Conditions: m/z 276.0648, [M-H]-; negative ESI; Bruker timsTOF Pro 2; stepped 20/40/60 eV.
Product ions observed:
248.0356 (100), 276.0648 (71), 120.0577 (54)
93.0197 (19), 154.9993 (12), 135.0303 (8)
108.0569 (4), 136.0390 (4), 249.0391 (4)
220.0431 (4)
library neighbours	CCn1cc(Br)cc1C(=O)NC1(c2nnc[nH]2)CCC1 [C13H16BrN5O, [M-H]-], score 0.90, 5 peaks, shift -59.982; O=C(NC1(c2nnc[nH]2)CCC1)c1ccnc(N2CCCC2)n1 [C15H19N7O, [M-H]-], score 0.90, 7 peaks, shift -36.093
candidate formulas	C10H8FN7O2 (-1.0 ppm), C12H12ClN5O (-3.5 ppm), C11H17FNO2PS (+6.9 ppm), C8H7F4N7 (+7.8 ppm); 37 CHNOPSFCl formulas within 10 ppm
formula	C12H12ClN5O
fragments	248.0356 C10H7ClN5O-, 135.0303 C5H3N4O-, 108.0569 C5H6N3-, 93.0197 C3HN4-
groups	amide; pyridine; aryl chloride
name	5-chloro-N-[1-(4H-1,2,4-triazol-3-yl)cyclobutyl]pyridine-2-carboxamide
smiles	O=C(NC1(c2nnc[nH]2)CCC1)c1ccc(Cl)cn1
